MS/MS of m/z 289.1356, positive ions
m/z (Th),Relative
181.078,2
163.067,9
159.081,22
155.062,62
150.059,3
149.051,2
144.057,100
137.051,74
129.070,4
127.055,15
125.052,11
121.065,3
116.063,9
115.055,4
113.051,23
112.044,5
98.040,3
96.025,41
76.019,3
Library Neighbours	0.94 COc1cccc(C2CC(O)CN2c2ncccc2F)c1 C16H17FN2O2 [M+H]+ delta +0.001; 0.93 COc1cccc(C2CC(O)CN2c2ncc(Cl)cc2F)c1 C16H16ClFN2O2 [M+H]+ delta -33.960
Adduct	[M+H]+
Candidate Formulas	C13H18F2N2O3 (-0.8 ppm), C14H22FO3P (-2.6 ppm), C16H17FN2O2 (+3.2 ppm), C11H23F2O4P (-6.5 ppm), C19H16N2O (+7.2 ppm); 25 CHNOPSFCl formulas within 10 ppm
Formula	C16H17FN2O2
Precursor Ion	C16H18FN2O2+
Fragments	155.062 C7H8FN2O+; 144.057 C10H8O+; 137.051 C7H6FN2+
Name	1-(5-fluoropyridin-2-yl)-5-(3-methoxyphenyl)pyrrolidin-3-ol
Smiles	COc1cccc(C2CC(O)CN2c2ccc(F)cn2)c1
Instrument	Bruker timsTOF Pro 2
Collision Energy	40 eV
Ccs	164.5
